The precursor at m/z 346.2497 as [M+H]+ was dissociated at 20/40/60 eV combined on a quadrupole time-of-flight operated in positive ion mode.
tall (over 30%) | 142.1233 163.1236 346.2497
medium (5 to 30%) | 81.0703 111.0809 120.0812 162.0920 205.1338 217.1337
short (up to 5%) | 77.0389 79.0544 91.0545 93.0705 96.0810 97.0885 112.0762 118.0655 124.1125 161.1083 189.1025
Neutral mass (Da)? 345.2416. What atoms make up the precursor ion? C20H32N3O2+. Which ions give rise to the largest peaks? 205.1338 C12H17N2O+, 163.1236 C10H15N2+, 142.1233 C8H16NO+, 120.0812 C8H10N+, 111.0809 C7H11O+. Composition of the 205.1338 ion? C12H17N2O+. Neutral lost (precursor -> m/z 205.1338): C8H15NO. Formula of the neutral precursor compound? C20H31N3O2. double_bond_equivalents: 7. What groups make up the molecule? amide; secondary amine; aniline nitrogen; benzene ring; piperazine. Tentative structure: N1(C(=O)CCNCC2(C)CCOCC2)CCN(c2ccccc2)CC1.
